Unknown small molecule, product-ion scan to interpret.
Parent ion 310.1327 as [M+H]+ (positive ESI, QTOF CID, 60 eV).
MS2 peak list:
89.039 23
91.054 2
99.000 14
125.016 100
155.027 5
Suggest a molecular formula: C15H20ClN3O2. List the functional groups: methoxy, tertiary amine, urea, benzene ring, piperidine, aryl chloride. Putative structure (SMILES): COc1cc(Cl)ccc1CN1CCC2C(C1)NC(=O)N2C. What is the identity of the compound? (3aR,7aS)-5-[(4-chloro-2-methoxyphenyl)methyl]-1-methyl-octahydro-1H-imidazo[4,5-c]pyridin-2-one.
